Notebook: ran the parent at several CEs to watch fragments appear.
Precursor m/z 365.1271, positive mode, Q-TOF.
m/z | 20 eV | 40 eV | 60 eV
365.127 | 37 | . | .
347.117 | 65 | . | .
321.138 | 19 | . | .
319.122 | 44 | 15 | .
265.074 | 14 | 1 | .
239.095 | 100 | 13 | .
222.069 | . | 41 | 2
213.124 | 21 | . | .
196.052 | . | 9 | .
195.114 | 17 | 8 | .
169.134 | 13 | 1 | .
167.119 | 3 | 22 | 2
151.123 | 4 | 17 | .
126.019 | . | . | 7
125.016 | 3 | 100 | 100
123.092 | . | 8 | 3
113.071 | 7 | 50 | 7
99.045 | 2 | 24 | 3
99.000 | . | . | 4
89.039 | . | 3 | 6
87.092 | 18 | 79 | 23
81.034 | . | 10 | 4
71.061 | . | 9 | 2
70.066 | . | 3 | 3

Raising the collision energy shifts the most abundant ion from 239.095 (C12H16ClN2O+) to 125.016 (C7H6Cl+).
{"adduct": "[M+H]+", "fragments": "347.117 C18H20ClN2O3+, 321.138 C17H22ClN2O2+, 319.122 C17H20ClN2O2+, 265.074 C13H14ClN2O2+, 239.095 C12H16ClN2O+, 222.069 C12H13ClNO+, 213.124 C10H17N2O3+, 195.114 C10H15N2O2+", "formula": "C18H21ClN2O4", "smiles": "O=C(Cc1cccc(Cl)c1)N1CCN(C(=O)C2(C(=O)O)CCC2)CC1"}
